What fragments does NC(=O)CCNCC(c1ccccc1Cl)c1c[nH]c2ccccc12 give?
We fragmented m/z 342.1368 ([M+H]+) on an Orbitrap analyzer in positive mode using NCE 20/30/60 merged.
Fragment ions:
- 42.0337,188
- 84.0440,219
- 101.0706,803
- 115.0538,22
- 125.0148,24
- 130.0647,26
- 137.0149,35
- 204.0806,58
- 217.0884,122
- 218.0963,679
- 219.1041,309
- 242.0731,44
- 254.0731,1000
- 342.1366,42
